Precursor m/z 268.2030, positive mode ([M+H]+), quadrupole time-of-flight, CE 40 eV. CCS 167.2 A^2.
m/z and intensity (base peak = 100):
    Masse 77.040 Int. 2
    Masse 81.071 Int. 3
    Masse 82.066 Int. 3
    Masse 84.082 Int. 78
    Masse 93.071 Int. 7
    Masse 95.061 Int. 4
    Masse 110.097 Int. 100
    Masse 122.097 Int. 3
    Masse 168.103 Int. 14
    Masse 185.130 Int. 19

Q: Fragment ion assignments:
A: 185.130 C9H17N2O2+; 110.097 C7H12N+; 84.082 C5H10N+
Q: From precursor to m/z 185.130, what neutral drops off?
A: C5H9N
Q: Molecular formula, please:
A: C14H25N3O2
Q: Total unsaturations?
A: 4
Q: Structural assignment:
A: NC1CN(C(=O)COC2CCNCC2)CC12CCC2
